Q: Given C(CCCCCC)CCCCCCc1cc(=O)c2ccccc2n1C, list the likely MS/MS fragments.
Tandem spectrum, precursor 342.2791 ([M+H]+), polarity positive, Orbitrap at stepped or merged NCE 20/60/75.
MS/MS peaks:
{342.279; 1000 <C23H36NO+> / 173.084; 516 <C11H11NO+> / 186.092; 173 <C12H12NO+> / 158.060; 69 <C10H8NO+> / 132.057; 66 / 131.049; 37 / 172.076; 30 <C11H10NO+> / 144.081; 25 <C10H10N+> / 159.068; 24 <C10H9NO+> / 130.065; 22 <C9H8N+> / 187.099; 22 <C12H13NO+> / 200.107; 21 <C13H14NO+>}
